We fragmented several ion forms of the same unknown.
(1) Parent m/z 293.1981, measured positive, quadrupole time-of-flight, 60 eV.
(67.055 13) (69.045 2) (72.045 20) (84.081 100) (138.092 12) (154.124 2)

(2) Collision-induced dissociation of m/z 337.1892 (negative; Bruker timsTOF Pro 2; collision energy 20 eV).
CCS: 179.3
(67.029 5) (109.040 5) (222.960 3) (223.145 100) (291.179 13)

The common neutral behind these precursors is 292.1908 from 293.1981 as [M+H]+, 292.1910 from 337.1892 as [M+HCOO]-.
FORMULA	C15H24N4O2
FRAGMENTS	from the [M+H]+ precursor, 138.092 C8H12NO+, 84.081 C5H10N+, 72.045 C3H6NO+, 67.055 C5H7+
NAME	N-[(1R,2S)-2-(3-hydroxypyrrolidin-1-yl)cyclopentyl]-3-(1H-pyrazol-1-yl)propanamide
SMILES	O=C(CCn1cccn1)NC1CCCC1N1CCC(O)C1
